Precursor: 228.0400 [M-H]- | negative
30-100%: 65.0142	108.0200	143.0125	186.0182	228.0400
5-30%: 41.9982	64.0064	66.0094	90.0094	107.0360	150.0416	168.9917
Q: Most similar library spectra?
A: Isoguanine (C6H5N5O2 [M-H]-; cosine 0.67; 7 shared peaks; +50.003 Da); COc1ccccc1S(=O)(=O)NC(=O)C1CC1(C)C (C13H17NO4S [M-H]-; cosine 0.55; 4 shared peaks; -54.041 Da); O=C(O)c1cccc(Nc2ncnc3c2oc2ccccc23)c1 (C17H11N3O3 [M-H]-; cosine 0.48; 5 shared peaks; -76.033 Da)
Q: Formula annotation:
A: C6H8ClN7O
Q: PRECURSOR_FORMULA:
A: C6H7ClN7O-
Q: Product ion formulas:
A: 143.0125 C4H4ClN4-; 66.0094 C2N3-; 41.9982 CNO-
Q: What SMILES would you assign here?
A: NC(N)=NC(=O)c1nc(Cl)c(N)nc1N
Q: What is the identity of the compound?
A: Amiloride
Q: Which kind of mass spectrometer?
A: Orbitrap ID-X, MSn scans merged into one pseudo-MS2
Q: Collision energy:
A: stepped or merged NCE 20/30/40/60
